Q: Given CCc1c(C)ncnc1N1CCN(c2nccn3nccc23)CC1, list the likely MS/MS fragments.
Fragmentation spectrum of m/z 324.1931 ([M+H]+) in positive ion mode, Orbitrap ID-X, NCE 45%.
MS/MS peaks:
> 30 %: 164.118 [C9H14N3+]	187.098 [C10H11N4+]
5–30 %: 161.082 [C8H9N4+]
≤ 5 %: 134.071 [C7H8N3+]	324.193 [C17H22N7+]
